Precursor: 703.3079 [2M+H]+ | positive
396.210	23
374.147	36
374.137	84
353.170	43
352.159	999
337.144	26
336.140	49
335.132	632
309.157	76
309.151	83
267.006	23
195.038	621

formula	C16H19F2N5O2
groups	amide; urea; benzene ring; piperidine; imidazole
smiles	NC(=O)N1CCCC(CNC(=O)c2ccc3[nH]c(C(F)F)nc3c2)C1
instrument	Bruker timsTOF Pro 2
collision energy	40 eV
ccs	250.7
